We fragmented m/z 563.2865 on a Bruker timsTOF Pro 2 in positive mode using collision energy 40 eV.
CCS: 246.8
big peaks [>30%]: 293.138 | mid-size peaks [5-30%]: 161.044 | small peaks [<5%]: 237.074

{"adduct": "[2M+Na]+", "formula": "C15H18N4O", "smiles": "C(=O)(c1ncn(C)n1)N1CC(C)(C)C1c1ccccc1"}
